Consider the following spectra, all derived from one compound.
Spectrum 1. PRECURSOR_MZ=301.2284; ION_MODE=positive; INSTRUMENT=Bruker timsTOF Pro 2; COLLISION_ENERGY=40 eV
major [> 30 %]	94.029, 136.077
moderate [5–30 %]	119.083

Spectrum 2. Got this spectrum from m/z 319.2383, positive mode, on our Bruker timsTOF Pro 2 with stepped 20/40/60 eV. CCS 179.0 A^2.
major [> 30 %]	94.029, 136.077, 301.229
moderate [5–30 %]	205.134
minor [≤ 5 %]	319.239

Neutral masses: 318.2317 from 301.2284 as [M+H-H2O]+; 318.2310 from 319.2383 as [M+H]+.
- Anyone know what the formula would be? C19H30N2O2
- Give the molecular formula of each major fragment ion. from the [M+H]+ precursor, 301.229 C19H29N2O+; 205.134 C12H17N2O+; 136.077 C8H10NO+; 94.029 C5H4NO+
- 2D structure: CC(C)n1cccc1C(=O)N1CCCC1C1CCCCC1(C)O
- Identify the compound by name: 1-methyl-2-{1-[1-(propan-2-yl)-1H-pyrrole-2-carbonyl]pyrrolidin-2-yl}cyclohexan-1-ol
